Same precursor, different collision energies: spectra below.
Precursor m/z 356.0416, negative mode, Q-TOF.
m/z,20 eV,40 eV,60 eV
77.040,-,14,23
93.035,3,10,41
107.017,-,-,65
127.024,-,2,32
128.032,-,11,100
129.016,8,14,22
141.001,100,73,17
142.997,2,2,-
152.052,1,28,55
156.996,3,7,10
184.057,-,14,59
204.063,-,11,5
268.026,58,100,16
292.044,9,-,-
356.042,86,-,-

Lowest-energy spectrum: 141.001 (C6H5O2S-) on top. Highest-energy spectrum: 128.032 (C6H4F2N-) on top.
- Which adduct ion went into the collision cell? [M-H]-
- What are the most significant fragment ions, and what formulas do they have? 152.052 C8H7FNO-; 141.001 C6H5O2S-; 128.032 C6H4F2N-; 93.035 C6H5O-; 77.040 C6H5-
- Empirical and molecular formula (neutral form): C15H13F2NO5S
- Predicted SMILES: O=C(O)c1cccc(S(=O)(=O)N(CCO)c2ccc(F)cc2F)c1
